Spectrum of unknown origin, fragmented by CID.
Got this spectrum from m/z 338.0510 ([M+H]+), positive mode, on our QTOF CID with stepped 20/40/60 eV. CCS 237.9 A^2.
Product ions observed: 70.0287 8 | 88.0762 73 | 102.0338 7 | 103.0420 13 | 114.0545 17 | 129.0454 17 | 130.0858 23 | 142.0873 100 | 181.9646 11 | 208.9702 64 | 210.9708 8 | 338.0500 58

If [M+H]+ is correct, the neutral compound is 338.0510 - 1.0073 = 337.0437 Da.
Allowing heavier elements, C14H16BrN3O2 fits at +3.4 ppm (RDBE 8).
The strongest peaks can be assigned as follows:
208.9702 C8H6BrN2+, loss of C6H11NO2
142.0873 C7H12NO2+, loss of C7H5BrN2
130.0858 C6H12NO2+, loss of C8H5BrN2
114.0545 C5H8NO2+, loss of C9H9BrN2
88.0762 C4H10NO+, loss of C10H7BrN2O
The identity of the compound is c1ccc(Br)c(C#N)c1NCCC(=O)N1CCOCC1, formula C14H16BrN3O2.
